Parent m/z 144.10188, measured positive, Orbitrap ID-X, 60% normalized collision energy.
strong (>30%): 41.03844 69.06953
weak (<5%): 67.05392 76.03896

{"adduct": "[M+H]+", "candidate_formulas": "C7H13NO2 (-0.2 ppm)", "formula": "C7H13NO2", "smiles": "O=C(O)CNC1CCCC1", "name": "2-(cyclopentylamino)acetic acid"}
